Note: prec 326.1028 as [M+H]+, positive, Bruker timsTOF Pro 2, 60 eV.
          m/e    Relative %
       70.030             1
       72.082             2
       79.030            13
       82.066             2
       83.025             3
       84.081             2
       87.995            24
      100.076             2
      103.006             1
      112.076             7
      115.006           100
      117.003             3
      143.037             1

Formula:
C13H16ClN5O3
Compound:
2-(4-chloro-1H-pyrazol-1-yl)-1-[(2R,6R)-2-methyl-6-(3-methyl-1,2,4-oxadiazol-5-yl)morpholin-4-yl]ethan-1-one
Which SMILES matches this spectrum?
Cc1noc(C2CN(C(=O)Cn3cc(Cl)cn3)CC(C)O2)n1
